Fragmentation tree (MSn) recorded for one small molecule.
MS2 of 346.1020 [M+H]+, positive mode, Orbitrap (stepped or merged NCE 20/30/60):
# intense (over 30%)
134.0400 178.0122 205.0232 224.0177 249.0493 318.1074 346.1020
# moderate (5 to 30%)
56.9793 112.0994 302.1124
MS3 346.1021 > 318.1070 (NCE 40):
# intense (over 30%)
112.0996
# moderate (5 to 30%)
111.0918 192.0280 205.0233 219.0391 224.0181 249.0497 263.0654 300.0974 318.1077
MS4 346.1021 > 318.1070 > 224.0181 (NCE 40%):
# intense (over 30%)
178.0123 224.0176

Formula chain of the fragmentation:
C17H17FN3O2S+ -(CO)-> C16H17FN3OS+ -(C3H11FN2)-> C13H6NOS+
Formula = C17H16FN3O2S
Smiles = O=C(c1csc(-c2ccc(F)cc2)n1)N1CCN(C2CC2)C(=O)C1
